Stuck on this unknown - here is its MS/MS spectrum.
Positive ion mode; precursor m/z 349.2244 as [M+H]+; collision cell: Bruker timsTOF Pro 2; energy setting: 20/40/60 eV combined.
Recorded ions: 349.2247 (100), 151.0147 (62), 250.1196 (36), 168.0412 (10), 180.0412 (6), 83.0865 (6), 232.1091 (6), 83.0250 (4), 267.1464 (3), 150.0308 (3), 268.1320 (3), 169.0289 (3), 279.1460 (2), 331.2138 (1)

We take [M+H]+, so the intact neutral weighs 349.2244 - 1.0073 = 348.2171 Da.
A 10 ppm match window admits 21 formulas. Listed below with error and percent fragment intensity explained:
C15H29FN4O4 -0.5 ppm, 96%
C16H33N2O4P -1.9 ppm, 96%
C18H28N4O3 +2.8 ppm, 96%
C13H29ClN8O +5.3 ppm, 96%
Tied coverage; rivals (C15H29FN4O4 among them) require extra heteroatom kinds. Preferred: C18H28N4O3, +2.8 ppm, RDBE 7.
With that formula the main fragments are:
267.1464 C12H19N4O3+, loss of C6H10
250.1196 C12H16N3O3+, loss of C6H13N
232.1091 C12H14N3O2+, loss of C6H15NO
180.0412 C7H6N3O3+, loss of C11H23N
168.0412 C6H6N3O3+, loss of C12H23N
151.0147 C6H3N2O3+, loss of C12H26N2
83.0865 C6H11+, loss of C12H18N4O3
Spectrum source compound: Cn1nc(C(=O)N2CCCC2(C)C)c(O)c1C(=O)N1CCCC1(C)C, C18H28N4O3.
